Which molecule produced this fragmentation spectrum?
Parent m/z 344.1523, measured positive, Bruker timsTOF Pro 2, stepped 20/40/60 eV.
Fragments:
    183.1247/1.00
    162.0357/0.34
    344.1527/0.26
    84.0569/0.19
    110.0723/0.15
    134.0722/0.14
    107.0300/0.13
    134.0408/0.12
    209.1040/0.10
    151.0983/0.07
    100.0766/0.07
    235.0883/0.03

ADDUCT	[M+H]+
FORMULA	C17H18FN5O2
SMILES	c1c(F)ccc2[nH]c(C(=O)N3CC(OC)CC3c3nc(C)n[nH]3)cc12
